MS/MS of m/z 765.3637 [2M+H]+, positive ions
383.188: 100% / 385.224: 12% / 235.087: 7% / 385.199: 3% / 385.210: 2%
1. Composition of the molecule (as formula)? C24H22N4O
2. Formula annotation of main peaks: 383.188 C24H23N4O+; 235.087 C15H11N2O+
3. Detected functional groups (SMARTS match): amide; benzene ring; pyridine; pyrrolidine; imidazole
4. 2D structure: Cc1nc2cc(C(=O)N3CCCC3c3ccncc3)ccc2n1-c1ccccc1
5. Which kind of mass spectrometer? Bruker timsTOF Pro 2
6. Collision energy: 20/40/60 eV combined
7. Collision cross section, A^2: 272.3
